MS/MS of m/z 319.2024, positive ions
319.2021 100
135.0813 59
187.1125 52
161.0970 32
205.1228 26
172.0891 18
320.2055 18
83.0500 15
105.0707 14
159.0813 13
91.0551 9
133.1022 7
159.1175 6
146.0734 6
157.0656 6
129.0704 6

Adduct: [M+H]+
Neutral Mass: 318.1943
Candidate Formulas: C18H26N2O3 (+2.5 ppm), C17H31ClO3 (-3.3 ppm), C11H23FN8O2 (+7.3 ppm), C13H24F2N6O (-8.9 ppm); 17 CHNOPSFCl formulas within 10 ppm
Formula: C18H26N2O3
Smiles: Cc1ccc(CNC(=O)C2CCNC2)c(OCC2CCOC2)c1
Instrument: Bruker timsTOF Pro 2
Collision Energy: 20/40/60 eV combined
Ccs: 178.8
